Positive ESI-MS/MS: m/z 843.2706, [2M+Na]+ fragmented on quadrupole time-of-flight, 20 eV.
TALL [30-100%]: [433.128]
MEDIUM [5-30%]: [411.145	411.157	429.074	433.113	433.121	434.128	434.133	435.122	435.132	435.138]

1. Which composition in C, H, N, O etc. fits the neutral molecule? C21H22N4O3S
